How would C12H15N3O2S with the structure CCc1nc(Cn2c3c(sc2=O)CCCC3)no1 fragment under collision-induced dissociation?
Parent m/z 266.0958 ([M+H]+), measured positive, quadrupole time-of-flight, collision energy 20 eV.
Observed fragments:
108.0815:4 111.0559:4 [C5H7N2O+] 140.0536:84 [C7H10NS+] 150.1033:66 167.0645:5 168.0484:100 [C8H10NOS+] 170.0446:7 188.1189:16 206.1291:26 210.0699:32 [C9H12N3OS+] 266.0959:25 [C12H16N3O2S+]
Collision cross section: 156.0
